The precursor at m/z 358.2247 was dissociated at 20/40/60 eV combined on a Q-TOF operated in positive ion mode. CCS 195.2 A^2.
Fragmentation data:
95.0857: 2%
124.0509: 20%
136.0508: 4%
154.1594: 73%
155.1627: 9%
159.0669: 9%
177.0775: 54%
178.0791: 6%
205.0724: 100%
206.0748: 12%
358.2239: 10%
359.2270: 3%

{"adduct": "[M+H]+", "neutral_mass": "357.2165", "fragments": "205.0724 C9H9N4O2+, 177.0775 C8H9N4O+, 154.1594 C10H20N+", "formula": "C19H27N5O2", "rdbe": "9", "smiles": "Cn1ncc2c(=O)[nH]c(CCC(=O)N3CCC(C4CCCCC4)C3)nc21"}
